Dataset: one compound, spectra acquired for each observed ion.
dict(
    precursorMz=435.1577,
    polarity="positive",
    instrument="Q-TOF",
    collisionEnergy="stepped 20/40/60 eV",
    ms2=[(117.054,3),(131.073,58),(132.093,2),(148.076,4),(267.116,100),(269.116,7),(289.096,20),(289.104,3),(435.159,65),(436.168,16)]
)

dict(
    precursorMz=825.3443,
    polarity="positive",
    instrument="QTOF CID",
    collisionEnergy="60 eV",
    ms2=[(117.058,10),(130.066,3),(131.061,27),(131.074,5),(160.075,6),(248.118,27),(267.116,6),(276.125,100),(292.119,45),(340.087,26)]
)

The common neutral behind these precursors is 412.1685 from 435.1577 as [M+Na]+, 412.1685 from 825.3443 as [2M+H]+.
- what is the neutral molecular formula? C20H24N6O2S
- Annotated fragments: from the [M+Na]+ precursor, 267.116 C13H19N2O2S+; 131.073 C9H9N+
- Which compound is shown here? N,N-diethyl-1-[(1-phenyl-1H-1,2,3,4-tetrazol-5-yl)methyl]-2,3-dihydro-1H-indole-5-sulfonamide
- Output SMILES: CCN(CC)S(=O)(=O)c1ccc2c(c1)CCN2Cc1nnnn1-c1ccccc1
